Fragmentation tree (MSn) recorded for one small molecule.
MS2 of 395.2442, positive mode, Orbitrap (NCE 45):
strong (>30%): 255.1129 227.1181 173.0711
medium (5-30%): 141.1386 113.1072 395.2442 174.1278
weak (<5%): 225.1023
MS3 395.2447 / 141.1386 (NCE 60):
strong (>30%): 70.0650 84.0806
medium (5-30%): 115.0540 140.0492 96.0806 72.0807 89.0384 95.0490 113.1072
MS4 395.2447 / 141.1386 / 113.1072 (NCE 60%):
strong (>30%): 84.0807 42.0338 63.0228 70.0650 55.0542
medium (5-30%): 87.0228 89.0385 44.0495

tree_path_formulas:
C23H31N4O2+, minus C15H14N2O2 gives C8H17N2+, minus C2H4 gives C6H13N2+
{"adduct": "[M+H]+", "formula": "C23H30N4O2", "smiles": "O=C(C1CCN(c2ccc3cccc(O)c3n2)CC1)N1CCC(N2CCCC2)C1"}
